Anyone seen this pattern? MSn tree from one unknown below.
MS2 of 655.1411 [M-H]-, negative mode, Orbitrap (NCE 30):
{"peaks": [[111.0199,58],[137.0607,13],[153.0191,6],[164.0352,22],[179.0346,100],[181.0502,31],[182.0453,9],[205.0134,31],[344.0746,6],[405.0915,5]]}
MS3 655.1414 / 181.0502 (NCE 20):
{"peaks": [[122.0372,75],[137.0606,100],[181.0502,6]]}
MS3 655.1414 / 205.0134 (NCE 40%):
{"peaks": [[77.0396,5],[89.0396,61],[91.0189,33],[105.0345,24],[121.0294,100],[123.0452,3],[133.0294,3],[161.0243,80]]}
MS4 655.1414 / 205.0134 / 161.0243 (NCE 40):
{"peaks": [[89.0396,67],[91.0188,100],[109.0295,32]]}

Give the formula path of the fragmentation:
C30H27N2O15-, minus C21H18N2O11 gives C9H9O4-
C30H27N2O15-, minus C20H22N2O10 gives C10H5O5-, minus CO2 gives C9H5O3-
{"formula": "C30H28N2O15", "smiles": "c1(C)cc(O)cc(OC)c1C(=O)OC1C(COC(=O)c2ccc(O)c(OC(=C)C(=O)O)c2)OC(n2ccc(=O)[nH]c2=O)C1OC(C)=O"}
